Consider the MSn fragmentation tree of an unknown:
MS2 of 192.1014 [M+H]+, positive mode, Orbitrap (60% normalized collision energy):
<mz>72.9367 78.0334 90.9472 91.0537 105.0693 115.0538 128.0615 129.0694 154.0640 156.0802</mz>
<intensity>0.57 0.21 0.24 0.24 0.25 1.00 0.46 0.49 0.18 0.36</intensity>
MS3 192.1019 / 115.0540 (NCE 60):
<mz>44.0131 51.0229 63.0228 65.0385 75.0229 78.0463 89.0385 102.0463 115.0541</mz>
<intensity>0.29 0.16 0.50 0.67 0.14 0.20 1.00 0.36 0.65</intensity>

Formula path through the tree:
C11H14NO2+, minus C2H7NO2 gives C9H7+
Q: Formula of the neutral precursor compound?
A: C11H13NO2
Q: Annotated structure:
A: CNC1(C(=O)O)CCc2ccccc21
